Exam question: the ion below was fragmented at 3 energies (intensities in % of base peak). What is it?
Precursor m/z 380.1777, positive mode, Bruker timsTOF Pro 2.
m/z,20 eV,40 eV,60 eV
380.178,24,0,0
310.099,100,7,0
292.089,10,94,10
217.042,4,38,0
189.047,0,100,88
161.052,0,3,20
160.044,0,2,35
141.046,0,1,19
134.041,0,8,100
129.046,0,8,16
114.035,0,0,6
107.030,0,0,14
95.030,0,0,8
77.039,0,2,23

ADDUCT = [M+H]+
FRAGMENTS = 310.099 C17H13FN3O2+; 292.089 C17H11FN3O+; 217.042 C11H6FN2O2+; 189.047 C10H6FN2O+; 161.052 C9H6FN2+; 160.044 C9H5FN2+
FORMULA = C22H22FN3O2
SMILES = CC(C)C(C)N(C(=O)c1nn(-c2ccc(F)cc2)ccc1=O)c1ccccc1
